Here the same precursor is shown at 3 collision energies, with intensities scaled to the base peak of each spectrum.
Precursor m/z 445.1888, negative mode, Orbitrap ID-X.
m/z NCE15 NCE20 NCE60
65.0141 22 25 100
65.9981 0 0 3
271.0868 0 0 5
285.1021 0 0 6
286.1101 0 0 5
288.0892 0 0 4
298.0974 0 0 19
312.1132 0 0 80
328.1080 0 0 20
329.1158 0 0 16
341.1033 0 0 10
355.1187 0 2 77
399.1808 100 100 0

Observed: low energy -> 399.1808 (C24H23N4O2-) base peak; high energy -> 65.0141 (C3HN2-) base peak.
1. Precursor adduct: [M+HCOO]-
2. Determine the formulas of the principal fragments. 399.1808 C24H23N4O2-; 355.1187 C21H15N4O2-; 328.1080 C20H14N3O2-; 312.1132 C20H14N3O-; 65.0141 C3HN2-
3. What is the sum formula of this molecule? C24H24N4O2
4. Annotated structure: Cc1[nH]nc2c1C(c1cc(CO)cc(-c3ccccc3)c1)(C(C)C)C(C#N)=C(N)O2
5. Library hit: SHIN1
